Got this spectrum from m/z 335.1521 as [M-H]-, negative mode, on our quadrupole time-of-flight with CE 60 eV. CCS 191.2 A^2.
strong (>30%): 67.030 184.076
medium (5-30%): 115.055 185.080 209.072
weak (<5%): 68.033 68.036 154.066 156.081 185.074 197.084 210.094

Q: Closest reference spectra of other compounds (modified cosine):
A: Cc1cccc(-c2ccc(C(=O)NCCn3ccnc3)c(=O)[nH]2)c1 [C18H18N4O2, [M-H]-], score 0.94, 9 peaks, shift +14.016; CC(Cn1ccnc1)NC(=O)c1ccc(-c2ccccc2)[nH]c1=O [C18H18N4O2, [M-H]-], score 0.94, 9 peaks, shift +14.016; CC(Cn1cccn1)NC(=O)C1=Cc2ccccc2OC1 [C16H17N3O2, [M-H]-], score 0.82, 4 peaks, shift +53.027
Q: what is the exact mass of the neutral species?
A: 336.1586
Q: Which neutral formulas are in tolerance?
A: C11H22ClFN8O (+1.4 ppm), C19H20N4O2 (+2.2 ppm), C14H18F2N8 (-8.5 ppm); 43 CHNOPSFCl formulas within 10 ppm
Q: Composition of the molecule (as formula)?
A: C19H20N4O2
Q: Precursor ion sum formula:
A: C19H19N4O2-
Q: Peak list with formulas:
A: 209.072 C13H9N2O-, 184.076 C12H10NO-, 67.030 C3H3N2-
Q: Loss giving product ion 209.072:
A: C6H10N2O
Q: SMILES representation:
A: Cc1cccc(-c2ccc(C(=O)NC(C)Cn3ccnc3)c(=O)[nH]2)c1
